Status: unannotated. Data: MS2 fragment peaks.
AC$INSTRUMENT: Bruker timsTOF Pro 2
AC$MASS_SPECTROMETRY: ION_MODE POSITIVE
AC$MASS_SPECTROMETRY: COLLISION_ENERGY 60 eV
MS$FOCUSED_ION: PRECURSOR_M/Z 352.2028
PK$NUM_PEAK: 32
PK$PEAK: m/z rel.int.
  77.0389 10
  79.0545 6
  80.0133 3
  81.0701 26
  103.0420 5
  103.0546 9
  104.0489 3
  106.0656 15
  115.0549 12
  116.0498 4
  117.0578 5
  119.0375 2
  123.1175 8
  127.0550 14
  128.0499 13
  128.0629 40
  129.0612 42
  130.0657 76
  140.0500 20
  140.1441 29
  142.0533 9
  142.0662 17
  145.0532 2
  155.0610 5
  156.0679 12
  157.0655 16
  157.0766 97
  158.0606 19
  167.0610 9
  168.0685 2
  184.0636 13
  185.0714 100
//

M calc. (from [M+H]+): 352.2028 - 1.0073 = 351.1955 Da
Candidates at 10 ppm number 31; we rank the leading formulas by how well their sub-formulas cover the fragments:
C14H22FN9O +6.8 ppm, 92%
C21H25N3O2 +2.4 ppm, 91%
C16H26ClN7 +4.8 ppm, 85%
Parsimony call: C21H25N3O2 (+2.4 ppm, RDBE 11) beats C14H22FN9O, which covers the fragments equally but needs more heteroatom kinds.
Peak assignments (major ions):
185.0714 C11H9N2O+, loss of C10H17NO
184.0636 C11H8N2O+, loss of C10H18NO
167.0610 C11H7N2+, loss of C10H19NO2
157.0766 C10H9N2+, loss of C11H17NO2
156.0679 C10H8N2+, loss of C11H18NO2
140.1441 C9H18N+, loss of C12H8N2O2
106.0656 C7H8N+, loss of C14H18N2O2
81.0701 C6H9+, loss of C15H17N3O2
77.0389 C6H5+, loss of C15H21N3O2; phenyl
Structure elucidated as C(C(=O)N1CCCC2(CCCC2)C1)n1nc(-c2ccccc2)ccc1=O; its formula is C21H25N3O2.
